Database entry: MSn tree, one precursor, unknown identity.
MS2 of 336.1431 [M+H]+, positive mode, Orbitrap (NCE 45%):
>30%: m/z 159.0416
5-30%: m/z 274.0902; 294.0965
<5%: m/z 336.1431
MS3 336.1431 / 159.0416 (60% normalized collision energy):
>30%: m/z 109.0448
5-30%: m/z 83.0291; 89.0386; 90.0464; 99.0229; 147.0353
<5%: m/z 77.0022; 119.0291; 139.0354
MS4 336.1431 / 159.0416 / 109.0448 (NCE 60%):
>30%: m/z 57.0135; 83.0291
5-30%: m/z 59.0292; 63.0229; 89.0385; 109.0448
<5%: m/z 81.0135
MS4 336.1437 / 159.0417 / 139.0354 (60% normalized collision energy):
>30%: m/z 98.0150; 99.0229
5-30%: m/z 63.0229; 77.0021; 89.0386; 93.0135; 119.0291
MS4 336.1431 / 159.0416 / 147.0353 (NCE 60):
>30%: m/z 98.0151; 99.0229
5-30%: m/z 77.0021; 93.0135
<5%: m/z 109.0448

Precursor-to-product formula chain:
C16H17F3N5+, minus C8H11N5 gives C8H6F3+, minus CF2 gives C7H6F+
C16H17F3N5+, minus C8H11N5 gives C8H6F3+, minus FH gives C8H5F2+
Which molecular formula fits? C16H16F3N5. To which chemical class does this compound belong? Organoheterocyclic compounds > Imidazopyrimidines > Purines and purine derivatives. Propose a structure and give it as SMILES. c1ccc(CNc2ncnc3c2ncn3C(C)C)cc1C(F)(F)F. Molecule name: Longdaysin.
